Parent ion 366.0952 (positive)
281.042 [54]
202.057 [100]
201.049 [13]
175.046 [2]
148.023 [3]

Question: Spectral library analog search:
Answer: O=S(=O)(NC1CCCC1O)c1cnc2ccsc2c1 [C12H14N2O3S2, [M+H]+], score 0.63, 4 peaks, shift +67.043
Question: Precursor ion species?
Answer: [M+H]+
Question: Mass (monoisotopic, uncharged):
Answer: 365.0868
Question: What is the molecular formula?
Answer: C16H19N3O3S2
Question: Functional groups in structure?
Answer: lactam, aniline nitrogen, sulfonamide, benzene ring, thiazole
Question: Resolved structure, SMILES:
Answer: C1CCC(=O)N1CCc1nc(-c2ccc(NS(C)(=O)=O)cc2)cs1
Question: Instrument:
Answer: Bruker timsTOF Pro 2
Question: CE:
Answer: 40 eV
Question: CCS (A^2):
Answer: 190.6
